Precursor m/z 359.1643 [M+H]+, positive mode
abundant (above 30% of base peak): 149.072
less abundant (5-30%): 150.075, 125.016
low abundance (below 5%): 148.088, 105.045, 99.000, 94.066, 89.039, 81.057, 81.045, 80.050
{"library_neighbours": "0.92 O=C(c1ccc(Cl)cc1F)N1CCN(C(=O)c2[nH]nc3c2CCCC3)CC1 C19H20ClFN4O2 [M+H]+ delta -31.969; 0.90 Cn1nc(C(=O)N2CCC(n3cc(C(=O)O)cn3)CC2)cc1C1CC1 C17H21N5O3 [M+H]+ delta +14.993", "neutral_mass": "358.1560", "candidate_formulas": "C16H32ClFOS2 (+0.9 ppm), C19H23ClN4O (+2.7 ppm), C13H24F2N2O7 (+5.2 ppm), C18H27ClO5 (+6.5 ppm); 74 CHNOPSFCl formulas within 10 ppm", "formula": "C19H23ClN4O", "precursor_ion": "C19H24ClN4O+", "fragments": "149.072 C8H9N2O+, 125.016 C7H6Cl+, 80.050 C5H6N+", "diagnostic_ions": "125.016 = chlorobenzyl", "groups": "amide; tertiary amine; benzene ring; piperazine; pyrazole; aryl chloride", "smiles": "Cn1nc(C(=O)N2CCN(Cc3cccc(Cl)c3)CC2)cc1C1CC1", "name": "1-[(3-chlorophenyl)methyl]-4-(5-cyclopropyl-1-methyl-1H-pyrazole-3-carbonyl)piperazine", "instrument": "Bruker timsTOF Pro 2", "collision_energy": "60 eV", "ccs": "195.4"}
